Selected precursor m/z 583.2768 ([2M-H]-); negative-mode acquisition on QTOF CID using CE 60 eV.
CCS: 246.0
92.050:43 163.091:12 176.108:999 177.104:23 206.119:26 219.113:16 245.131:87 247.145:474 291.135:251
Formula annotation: C15H20N2O4
Can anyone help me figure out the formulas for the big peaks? 291.135 C15H19N2O4-, 247.145 C14H19N2O2-, 245.131 C14H17N2O2-, 176.108 C11H14NO-, 92.050 C6H6N-
Structural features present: carboxylic acid; amide; benzene ring
Report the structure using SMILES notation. CC(C)CC(=O)Nc1ccc(C(=O)NC(C)C(=O)O)cc1
